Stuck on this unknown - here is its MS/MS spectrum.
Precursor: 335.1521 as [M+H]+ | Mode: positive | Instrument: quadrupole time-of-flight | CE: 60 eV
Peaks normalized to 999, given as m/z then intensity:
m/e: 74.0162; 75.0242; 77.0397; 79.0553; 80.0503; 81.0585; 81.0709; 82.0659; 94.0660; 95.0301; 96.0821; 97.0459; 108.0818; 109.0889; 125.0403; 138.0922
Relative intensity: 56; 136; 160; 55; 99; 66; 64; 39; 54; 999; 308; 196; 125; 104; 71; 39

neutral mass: 334.1441
precursor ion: C16H20FN4O3+
fragments: 125.0403 C7H6FO+, 97.0459 C6H6F+, 96.0821 C6H10N+, 95.0301 C6H4F+, 82.0659 C5H8N+, 81.0709 C6H9+
formula: C16H19FN4O3
rdbe: 9
groups: amide, alcohol, benzene ring, piperidine, aryl fluoride
smiles: O=C(COc1cccc(F)c1)N1CCCC(O)(Cn2ccnn2)C1
